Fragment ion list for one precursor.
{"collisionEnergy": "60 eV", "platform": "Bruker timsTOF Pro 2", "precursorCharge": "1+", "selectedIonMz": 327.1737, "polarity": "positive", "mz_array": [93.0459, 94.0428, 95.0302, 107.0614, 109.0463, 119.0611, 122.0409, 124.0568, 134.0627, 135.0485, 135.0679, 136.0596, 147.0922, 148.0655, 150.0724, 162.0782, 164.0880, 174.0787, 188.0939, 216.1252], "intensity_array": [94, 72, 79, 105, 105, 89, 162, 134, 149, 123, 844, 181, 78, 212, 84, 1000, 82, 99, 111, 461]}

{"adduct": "[M+H]+", "precursor_ion": "C17H20FN6+", "fragments": "216.1252 C11H14N5+, 162.0782 C7H8N5+, 135.0679 C6H7N4+, 124.0568 C7H7FN+, 122.0409 C7H5FN+", "formula": "C17H19FN6", "rdbe": "11", "smiles": "Cc1nnc2ccc(N3CCC(Nc4ccccc4F)CC3)nn12"}
